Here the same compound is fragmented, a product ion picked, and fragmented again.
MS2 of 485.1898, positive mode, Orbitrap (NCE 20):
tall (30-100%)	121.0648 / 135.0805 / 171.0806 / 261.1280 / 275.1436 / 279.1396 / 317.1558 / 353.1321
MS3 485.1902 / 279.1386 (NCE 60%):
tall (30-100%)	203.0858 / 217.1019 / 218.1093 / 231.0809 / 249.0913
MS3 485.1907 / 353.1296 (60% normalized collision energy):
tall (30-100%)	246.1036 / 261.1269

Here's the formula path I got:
C25H32ClF2O5+, minus C9H12ClFO2 gives C16H20FO3+
1. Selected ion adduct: [M+H]+
2. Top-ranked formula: C25H31ClF2O5
3. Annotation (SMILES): CCC(=O)OC1(C(=O)CCl)C(C)CC2C3CC(F)C4=CC(=O)C=CC4(C)C3(F)C(O)CC21C
4. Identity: Halobetasol propionate
